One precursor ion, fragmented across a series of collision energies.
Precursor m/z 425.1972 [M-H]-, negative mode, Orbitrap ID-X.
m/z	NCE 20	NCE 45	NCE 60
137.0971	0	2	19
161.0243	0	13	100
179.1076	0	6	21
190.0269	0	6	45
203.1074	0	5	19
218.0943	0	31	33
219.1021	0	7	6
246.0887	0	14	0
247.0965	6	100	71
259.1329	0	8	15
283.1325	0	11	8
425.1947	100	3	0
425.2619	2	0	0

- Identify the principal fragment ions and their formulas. 247.0965 C14H15O4-, 246.0887 C14H14O4-, 218.0943 C13H14O3-, 203.1074 C13H15O2-, 190.0269 C10H6O4-, 179.1076 C11H15O2-, 161.0243 C9H5O3-, 137.0971 C9H13O-
- Provide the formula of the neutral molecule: C25H30O6
- What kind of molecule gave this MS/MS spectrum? Phenylpropanoids and polyketides / Isocoumarins and derivatives
- Best-matching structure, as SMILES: CCCCCc1cc2cc(O)cc(Oc3c(O)cc(O)cc3CCCCC)c2c(=O)o1
